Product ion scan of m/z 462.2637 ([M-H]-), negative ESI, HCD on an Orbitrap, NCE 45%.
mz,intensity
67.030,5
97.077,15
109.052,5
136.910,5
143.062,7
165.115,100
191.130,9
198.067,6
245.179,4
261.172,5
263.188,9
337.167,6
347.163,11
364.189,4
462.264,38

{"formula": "C25H33N7O2", "smiles": "CCCCNc1ncc(C(=O)NCc2ccc(-n3ccnc3)cc2)c(NC2CCC(O)CC2)n1"}
